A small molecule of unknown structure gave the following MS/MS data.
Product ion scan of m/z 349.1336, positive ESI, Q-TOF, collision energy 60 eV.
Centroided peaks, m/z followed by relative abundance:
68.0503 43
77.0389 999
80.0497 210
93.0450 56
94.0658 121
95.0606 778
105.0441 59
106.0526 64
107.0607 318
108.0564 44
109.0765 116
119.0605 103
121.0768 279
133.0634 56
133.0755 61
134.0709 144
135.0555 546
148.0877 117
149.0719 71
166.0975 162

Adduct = [M+H]+
Precursor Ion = C16H21N4O3S+
Diagnostic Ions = 77.0389 = phenyl
Formula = C16H20N4O3S
Groups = amide, sulfonamide, benzene ring, pyrrolidine, pyrazole
Smiles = O=S(=O)(c1ccccc1)N1CC(C(=O)NC)C(c2cnn(C)c2)C1
